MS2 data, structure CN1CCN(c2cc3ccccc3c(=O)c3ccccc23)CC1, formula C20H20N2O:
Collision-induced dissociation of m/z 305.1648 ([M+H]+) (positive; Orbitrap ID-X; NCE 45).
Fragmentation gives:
305.1648 19, 248.1072 22, 233.0839 7, 219.0807 14,
207.0806 100, 179.0856 40, 178.0779 9, 111.0915 8,
99.0915 41, 98.0837 54, 97.0758 7, 85.0758 6,
70.0649 30, 58.0650 31, 56.0493 21, 44.0494 8
